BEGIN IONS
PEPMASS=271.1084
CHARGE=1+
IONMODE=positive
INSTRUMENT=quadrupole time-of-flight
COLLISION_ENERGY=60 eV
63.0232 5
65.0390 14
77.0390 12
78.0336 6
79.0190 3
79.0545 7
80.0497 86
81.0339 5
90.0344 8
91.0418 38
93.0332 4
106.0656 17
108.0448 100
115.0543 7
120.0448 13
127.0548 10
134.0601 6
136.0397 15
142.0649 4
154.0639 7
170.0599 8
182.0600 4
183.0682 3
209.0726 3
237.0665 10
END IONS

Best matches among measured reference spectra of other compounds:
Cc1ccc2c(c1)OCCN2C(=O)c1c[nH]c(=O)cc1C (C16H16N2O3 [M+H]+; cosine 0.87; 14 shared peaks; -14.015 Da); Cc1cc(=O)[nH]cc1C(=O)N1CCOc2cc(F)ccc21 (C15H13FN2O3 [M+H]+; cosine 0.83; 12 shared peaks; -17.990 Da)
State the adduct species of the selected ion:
[M+H]+
Identify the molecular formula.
C15H14N2O3
Predicted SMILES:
Cc1cc(=O)[nH]cc1C(=O)N1CCOc2ccccc21
